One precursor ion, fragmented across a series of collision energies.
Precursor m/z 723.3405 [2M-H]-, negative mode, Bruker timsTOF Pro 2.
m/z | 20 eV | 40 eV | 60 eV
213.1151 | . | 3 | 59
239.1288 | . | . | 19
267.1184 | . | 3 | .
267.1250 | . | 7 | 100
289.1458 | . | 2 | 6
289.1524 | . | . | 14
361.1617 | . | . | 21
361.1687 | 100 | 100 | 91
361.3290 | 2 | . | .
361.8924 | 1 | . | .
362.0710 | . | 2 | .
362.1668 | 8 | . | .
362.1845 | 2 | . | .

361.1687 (C21H21N4O2-) is most intense at low collision energy but is overtaken by 267.1250 (C15H15N4O-) at high collision energy.
FORMULA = C21H22N4O2
NAME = N-[2-(3-cyclopropyl-1H-1,2,4-triazol-5-yl)-4-methylphenyl]-2-phenoxypropanamide
SMILES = Cc1ccc(NC(=O)C(C)Oc2ccccc2)c(-c2nc(C3CC3)n[nH]2)c1
